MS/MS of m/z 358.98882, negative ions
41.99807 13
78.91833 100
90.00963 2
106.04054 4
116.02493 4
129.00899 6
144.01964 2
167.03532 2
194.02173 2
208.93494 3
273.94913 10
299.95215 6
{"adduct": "[M-H]-", "formula": "C13H9BrN6O2", "fragments": "129.00899 C7HN2O-; 78.91833 Br-; 41.99807 CNO-", "rdbe": "12", "smiles": "Cn1cc(-c2noc(-c3cc(Br)cc4[nH]c(=O)[nH]c34)n2)cn1", "instrument": "Orbitrap ID-X", "collision_energy": "NCE 60"}
